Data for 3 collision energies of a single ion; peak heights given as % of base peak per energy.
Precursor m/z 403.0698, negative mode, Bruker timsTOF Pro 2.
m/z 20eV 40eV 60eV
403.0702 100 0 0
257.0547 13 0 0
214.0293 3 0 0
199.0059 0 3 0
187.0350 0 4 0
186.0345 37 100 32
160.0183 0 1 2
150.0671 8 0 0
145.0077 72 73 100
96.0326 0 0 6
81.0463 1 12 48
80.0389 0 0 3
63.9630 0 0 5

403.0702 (C15H14F3N4O4S-) is most intense at low collision energy but is overtaken by 145.0077 (C4H5N2O2S-) at high collision energy.
What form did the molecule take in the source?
[M-H]-
What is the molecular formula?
C15H15F3N4O4S
Connectivity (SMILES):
Cn1cnc(S(=O)(=O)NC2CCN(c3cccc(OC(F)(F)F)c3)C2=O)c1
